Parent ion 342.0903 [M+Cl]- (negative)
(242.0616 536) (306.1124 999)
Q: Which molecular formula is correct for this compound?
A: C19H17NO3
Q: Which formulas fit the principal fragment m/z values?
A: 306.1124 C19H16NO3-
Q: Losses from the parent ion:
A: ClH (hydrogen chloride) to 306.1124
Q: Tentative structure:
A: CC(C)(C)C(=O)Nc1ccc2c(c1)C(=O)C(=O)c1ccccc1-2
Q: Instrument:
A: Orbitrap ID-X
Q: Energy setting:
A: 20% (normalized)
